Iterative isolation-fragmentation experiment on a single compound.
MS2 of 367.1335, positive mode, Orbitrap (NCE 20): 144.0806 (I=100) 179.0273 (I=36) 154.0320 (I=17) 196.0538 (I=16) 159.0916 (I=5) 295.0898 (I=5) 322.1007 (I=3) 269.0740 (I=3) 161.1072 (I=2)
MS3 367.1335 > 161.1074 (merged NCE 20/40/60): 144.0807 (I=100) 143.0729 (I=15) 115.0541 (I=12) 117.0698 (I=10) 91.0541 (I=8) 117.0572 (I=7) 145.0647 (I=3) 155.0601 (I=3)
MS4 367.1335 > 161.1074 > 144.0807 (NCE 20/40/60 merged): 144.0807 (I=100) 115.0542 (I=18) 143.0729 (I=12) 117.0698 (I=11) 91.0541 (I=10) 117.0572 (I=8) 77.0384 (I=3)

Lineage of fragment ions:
C18H19N6OS+ -(C8H6N4OS)-> C10H13N2+ -(H3N)-> C10H10N+
ADDUCT	[M+H]+
FORMULA	C18H18N6OS
CLASS	Indoles and derivatives / Indoles
SMILES	Cc1sc(-n2cnnn2)c(C(=O)NCCc2c[nH]c3ccccc23)c1C
NAME	N-[2-(1H-indol-3-yl)ethyl]-4,5-dimethyl-2-(1H-tetrazol-1-yl)thiophene-3-carboxamide
